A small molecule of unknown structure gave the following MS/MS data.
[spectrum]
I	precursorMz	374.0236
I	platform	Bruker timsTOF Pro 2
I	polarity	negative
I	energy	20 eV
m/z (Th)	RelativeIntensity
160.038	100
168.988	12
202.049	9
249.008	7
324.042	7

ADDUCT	[M-H]-
NEUTRAL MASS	375.0308
FORMULA	C16H13ClF3NO2S
GROUPS	amide; benzene ring; trifluoromethyl; aryl chloride
SMILES	O=C(CS(=O)Cc1ccc(Cl)cc1)Nc1ccc(C(F)(F)F)cc1
NAME	2-[(4-chlorophenyl)methanesulfinyl]-N-[4-(trifluoromethyl)phenyl]acetamide
